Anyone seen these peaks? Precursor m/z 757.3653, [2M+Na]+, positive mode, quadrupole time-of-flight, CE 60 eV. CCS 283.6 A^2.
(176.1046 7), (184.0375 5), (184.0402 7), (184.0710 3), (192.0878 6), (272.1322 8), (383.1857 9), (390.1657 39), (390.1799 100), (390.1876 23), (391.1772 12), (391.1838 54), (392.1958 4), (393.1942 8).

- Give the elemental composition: C21H25N3O3
- Deduce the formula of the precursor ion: C42H50N6NaO6+
- Peak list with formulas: 390.1799 C21H25N3NaO3+, 184.0402 C11H6NO2+, 184.0375 C9H7NNaO2+
- Enter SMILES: CN(Cc1ccccc1N1CCOCC1)C(=O)CNC(=O)c1ccccc1
- Best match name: N-methyl-N-{[2-(morpholin-4-yl)phenyl]methyl}-2-(phenylformamido)acetamide
